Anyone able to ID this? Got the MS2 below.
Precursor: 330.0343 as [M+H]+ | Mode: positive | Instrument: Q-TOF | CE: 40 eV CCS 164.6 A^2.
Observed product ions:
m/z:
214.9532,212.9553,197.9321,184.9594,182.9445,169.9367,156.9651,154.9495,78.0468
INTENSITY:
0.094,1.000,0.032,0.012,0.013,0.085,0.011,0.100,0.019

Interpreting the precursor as [M+H]+ gives M = 330.0343 - 1.0073, i.e. 329.0270 Da.
The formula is C13H16BrNO4 (+2.3 ppm, RDBE 6).
Identify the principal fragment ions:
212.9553 C8H6BrO2+, loss of C5H11NO2
197.9321 C7H3BrO2+, loss of C6H14NO2
169.9367 C6H3BrO+, loss of C7H14NO3
154.9495 C6H4Br+, loss of C7H13NO4
For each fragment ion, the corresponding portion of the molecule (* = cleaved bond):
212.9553 *C(=O)c1ccc(Br)cc1OC
197.9321 *Oc1cc(Br)ccc1C(*)=O
169.9367 *Oc1cc(Br)ccc1*
154.9495 *c1ccc(Br)cc1*
The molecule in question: 3-[1-(4-bromo-2-methoxyphenyl)-N-ethylformamido]propanoic acid (C13H16BrNO4), SMILES CCN(CCC(=O)O)C(=O)c1ccc(Br)cc1OC.
